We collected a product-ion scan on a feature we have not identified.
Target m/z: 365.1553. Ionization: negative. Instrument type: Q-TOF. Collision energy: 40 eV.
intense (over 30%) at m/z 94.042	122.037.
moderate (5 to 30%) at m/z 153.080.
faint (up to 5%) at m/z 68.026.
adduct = [M-H]-
formula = C16H23FN6OS
smiles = C(C1CC(F)CN1Cc1csc(C)n1)N(C)C(=O)CCc1nnc[nH]1
